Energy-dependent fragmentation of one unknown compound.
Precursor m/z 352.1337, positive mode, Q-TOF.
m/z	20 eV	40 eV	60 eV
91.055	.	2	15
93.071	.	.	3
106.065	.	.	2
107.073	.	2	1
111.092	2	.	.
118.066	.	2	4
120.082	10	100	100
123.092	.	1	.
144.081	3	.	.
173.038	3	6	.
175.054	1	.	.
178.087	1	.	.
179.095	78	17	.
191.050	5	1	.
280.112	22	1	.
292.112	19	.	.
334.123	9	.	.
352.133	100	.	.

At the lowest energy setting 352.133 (C16H22N3O4S+) is the base peak; at the highest, 120.082 (C8H10N+) is.
{"adduct": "[M+H]+", "fragments": "292.112 C14H18N3O2S+; 280.112 C13H18N3O2S+; 179.095 C10H13NO2+; 120.082 C8H10N+; 91.055 C7H7+", "formula": "C16H21N3O4S", "smiles": "CCn1cc(S(=O)(=O)N(CCC(=O)O)c2ccccc2C)nc1C"}
